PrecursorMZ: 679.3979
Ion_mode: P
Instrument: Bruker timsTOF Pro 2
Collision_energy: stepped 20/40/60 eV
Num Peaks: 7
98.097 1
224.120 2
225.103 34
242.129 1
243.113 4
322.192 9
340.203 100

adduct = [2M+H]+
formula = C20H25N3O2
smiles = n1(-c2ccccc2C)nc(C(=O)NC2CCCCC2O)c2c1CCC2
